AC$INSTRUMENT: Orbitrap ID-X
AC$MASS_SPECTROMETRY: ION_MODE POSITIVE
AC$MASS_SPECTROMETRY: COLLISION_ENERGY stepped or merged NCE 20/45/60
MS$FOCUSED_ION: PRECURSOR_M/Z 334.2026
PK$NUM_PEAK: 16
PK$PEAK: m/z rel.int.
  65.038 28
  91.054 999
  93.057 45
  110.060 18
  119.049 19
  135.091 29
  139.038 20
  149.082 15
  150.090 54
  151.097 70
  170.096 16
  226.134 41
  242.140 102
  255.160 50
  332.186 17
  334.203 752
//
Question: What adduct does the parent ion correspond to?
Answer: [M+H]+
Question: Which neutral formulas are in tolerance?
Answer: C20H23N5 (-0.1 ppm), C16H28FNO5 (+0.5 ppm), C19H27NO4 (+3.9 ppm), C17H29F2NOS (+4.6 ppm); 9 CHNOPSFCl formulas within 5 ppm
Question: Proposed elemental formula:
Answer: C20H23N5
Question: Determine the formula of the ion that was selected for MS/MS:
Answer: C20H24N5+
Question: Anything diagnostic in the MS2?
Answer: 91.054 = benzyl/tropylium
Question: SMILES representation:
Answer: c1ccc(Cn2cnnc2C2CCCN(Cc3ccccn3)C2)cc1
Question: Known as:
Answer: 3-(4-benzyl-4H-1,2,4-triazol-3-yl)-1-(2-pyridylmethyl)piperidine
